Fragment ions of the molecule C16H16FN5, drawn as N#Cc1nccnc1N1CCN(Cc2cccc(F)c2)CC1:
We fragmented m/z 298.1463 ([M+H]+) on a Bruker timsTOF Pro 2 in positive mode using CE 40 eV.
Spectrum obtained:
**Major (above 30% of base peak)** 109.045 [C7H6F+]
**Moderate (5-30%)** 83.030
**Minor (below 5%)** 147.067 [C7H7N4+] / 159.067 [C8H7N4+]
CCS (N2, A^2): 173.5
